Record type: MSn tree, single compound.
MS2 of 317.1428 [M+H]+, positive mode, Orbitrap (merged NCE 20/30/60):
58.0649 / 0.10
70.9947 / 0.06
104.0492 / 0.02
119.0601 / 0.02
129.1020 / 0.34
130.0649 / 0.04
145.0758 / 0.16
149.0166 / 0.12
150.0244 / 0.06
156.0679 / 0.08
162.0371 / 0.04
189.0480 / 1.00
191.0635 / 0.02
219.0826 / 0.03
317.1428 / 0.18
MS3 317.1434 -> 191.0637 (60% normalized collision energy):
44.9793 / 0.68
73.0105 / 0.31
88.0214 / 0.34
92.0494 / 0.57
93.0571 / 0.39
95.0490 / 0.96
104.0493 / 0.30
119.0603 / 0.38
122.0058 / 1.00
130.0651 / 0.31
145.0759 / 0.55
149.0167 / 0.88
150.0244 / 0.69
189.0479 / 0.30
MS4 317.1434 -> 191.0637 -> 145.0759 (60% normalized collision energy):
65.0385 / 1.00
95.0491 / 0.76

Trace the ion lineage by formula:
C16H21N4OS+ -(C6H10N2O)-> C10H11N2S+ -(CH2S)-> C9H9N2+
Formula	C16H20N4OS
Smiles	CN1CCC(N(C)Cc2csc(Nc3ccccc3)n2)C1=O
Name	1-methyl-3-[methyl({[2-(phenylamino)-1,3-thiazol-4-yl]methyl})amino]pyrrolidin-2-one
